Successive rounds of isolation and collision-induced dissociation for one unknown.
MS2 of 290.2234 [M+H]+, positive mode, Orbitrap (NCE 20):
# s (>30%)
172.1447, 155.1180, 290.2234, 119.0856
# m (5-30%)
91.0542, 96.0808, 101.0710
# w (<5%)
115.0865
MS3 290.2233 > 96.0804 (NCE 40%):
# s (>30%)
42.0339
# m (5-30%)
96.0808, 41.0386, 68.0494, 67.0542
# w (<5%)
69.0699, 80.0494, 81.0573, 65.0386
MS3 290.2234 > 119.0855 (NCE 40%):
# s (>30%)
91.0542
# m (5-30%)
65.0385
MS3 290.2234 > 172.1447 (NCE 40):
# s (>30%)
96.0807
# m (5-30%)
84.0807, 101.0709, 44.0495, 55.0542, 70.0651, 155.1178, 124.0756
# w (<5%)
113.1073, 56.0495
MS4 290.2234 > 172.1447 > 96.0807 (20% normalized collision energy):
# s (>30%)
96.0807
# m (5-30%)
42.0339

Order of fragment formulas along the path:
C17H28N3O+ -(C11H18N2O)-> C6H10N+
C17H28N3O+ -(C8H17N3O)-> C9H11+
C17H28N3O+ -(C9H10)-> C8H18N3O+ -(C2H8N2O)-> C6H10N+
{"formula": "C17H27N3O", "smiles": "CCC(NC1CCN(CC(=O)NC)CC1)c1ccccc1"}
